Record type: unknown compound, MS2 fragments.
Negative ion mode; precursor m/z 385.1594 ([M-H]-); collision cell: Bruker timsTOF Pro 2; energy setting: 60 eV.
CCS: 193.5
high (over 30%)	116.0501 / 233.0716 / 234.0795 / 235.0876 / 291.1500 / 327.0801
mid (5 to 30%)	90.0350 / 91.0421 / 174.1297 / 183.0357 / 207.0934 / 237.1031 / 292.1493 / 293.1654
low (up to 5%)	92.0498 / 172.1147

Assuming [M-H]-, subtracting the adduct gives 385.1594 + 1.0073 = 386.1667 Da for the neutral.
100 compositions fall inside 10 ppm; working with C21H26N2O3S (+0.7 ppm; RDBE 10).
Fragment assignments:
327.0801 C17H15N2O3S-, loss of C4H10
291.1500 C19H19N2O-, loss of C2H6O2S
235.0876 C15H11N2O-, loss of C6H14O2S
234.0795 C15H10N2O-, loss of C6H15O2S
233.0716 C15H9N2O-, loss of C6H16O2S
183.0357 C8H9NO2S-, loss of C13H16NO
116.0501 C8H6N-, loss of C13H19NO3S
Fragment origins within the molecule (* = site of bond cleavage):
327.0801 *C1CN(C(=O)c2cccc(NS(=O)(=O)CC)c2)c2ccccc21
291.1500 *Nc1cccc(C(=O)N2CC(C(C)(C)C)c3ccccc32)c1
235.0876 *Nc1cccc(C(=O)N2CC(*)c3ccccc32)c1
234.0795 *Nc1cccc(C(=O)N2CC(*)c3ccccc32)c1
Candidate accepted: CCS(=O)(=O)Nc1cccc(C(=O)N2CC(C(C)(C)C)c3ccccc32)c1, C21H26N2O3S.
